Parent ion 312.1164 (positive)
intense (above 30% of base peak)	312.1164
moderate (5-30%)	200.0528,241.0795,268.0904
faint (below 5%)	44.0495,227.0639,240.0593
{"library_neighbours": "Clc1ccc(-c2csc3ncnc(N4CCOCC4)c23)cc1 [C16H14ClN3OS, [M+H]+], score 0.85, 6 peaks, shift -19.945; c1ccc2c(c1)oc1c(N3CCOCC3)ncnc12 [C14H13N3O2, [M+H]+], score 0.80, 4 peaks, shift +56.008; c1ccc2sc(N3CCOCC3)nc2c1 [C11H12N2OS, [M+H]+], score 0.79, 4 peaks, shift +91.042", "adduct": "[M+H]+", "formula": "C17H17N3OS", "groups": "benzene ring; morpholine; thiophene; pyrimidine", "smiles": "Cc1sc2ncnc(N3CCOCC3)c2c1-c1ccccc1", "instrument": "Orbitrap ID-X", "collision_energy": "merged NCE 15/20/60"}
